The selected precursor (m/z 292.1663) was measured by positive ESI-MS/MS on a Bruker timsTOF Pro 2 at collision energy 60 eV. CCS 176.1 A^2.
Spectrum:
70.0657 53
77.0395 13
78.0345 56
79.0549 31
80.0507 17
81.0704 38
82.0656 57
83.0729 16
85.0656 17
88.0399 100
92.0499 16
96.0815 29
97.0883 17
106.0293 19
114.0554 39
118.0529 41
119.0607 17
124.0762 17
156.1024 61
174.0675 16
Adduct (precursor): [M+H]+. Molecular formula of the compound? C15H21N3O3. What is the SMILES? CNC(=O)c1ccc(C(=O)N2CCC(C)(OC)CC2)cn1.
